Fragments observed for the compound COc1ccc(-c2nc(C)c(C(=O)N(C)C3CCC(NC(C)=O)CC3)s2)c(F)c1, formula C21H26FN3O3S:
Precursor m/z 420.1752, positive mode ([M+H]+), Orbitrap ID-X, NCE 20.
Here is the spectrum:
S > 30 %: [140.107 420.175]
M 5–30 %: [60.044 250.033 281.076 361.138]
W ≤ 5 %: [81.070 98.096 112.112 224.054]
